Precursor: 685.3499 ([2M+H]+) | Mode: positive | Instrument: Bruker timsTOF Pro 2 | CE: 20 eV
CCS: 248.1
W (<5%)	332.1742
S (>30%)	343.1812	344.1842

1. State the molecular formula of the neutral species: C15H26N4O3S
2. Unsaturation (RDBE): 5
